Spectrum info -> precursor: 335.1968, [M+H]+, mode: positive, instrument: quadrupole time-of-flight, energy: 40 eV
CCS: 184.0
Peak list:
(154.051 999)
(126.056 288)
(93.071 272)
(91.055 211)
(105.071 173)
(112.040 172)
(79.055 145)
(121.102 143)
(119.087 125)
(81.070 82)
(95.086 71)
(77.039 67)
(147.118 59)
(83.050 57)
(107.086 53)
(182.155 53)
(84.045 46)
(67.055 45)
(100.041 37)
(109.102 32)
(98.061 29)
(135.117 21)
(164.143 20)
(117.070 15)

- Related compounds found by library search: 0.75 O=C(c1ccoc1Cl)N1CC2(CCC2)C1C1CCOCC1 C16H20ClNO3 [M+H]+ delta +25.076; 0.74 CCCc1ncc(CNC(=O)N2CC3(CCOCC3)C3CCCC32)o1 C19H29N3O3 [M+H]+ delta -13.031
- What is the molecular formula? C18H26N2O4
- What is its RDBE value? 7
- SMILES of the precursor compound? O=C1CCC(=O)N1CCC(=O)N1CC2(CCC2)C1C1CCOCC1
